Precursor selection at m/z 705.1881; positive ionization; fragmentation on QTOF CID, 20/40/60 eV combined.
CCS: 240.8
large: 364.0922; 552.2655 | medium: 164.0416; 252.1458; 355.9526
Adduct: [2M+Na]+
Formula: C18H16FN3OS
Rdbe: 12
